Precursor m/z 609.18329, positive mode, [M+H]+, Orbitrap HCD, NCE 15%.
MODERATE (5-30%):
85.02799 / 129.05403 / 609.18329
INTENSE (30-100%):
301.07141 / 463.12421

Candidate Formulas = C19H38Cl2F4N6O3S2 (0.0 ppm), C22H37Cl2F6N2O4P (-2.0 ppm), C20H38F5N2O7PS2 (-3.0 ppm), C28H32O15 (+3.1 ppm); 461 CHNOPSFCl formulas within 5 ppm
Formula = C28H32O15
Neutral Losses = C6H10O4 (an anhydro-deoxyhexose) to 463.12421
Class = Phenylpropanoids and polyketides > Flavonoids > Flavonoid glycosides
Np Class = Shikimates and Phenylpropanoids; Flavonoids
Groups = phenol; alcohol; methoxy; glycoside; benzene ring
Smiles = COc1ccc(-c2cc(=O)c3c(O)cc(OC4OC(COC5OC(C)C(O)C(O)C5O)C(O)C(O)C4O)cc3o2)cc1O
Name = diosmin
Reported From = Citrus reticulata, Citrus deliciosa and others
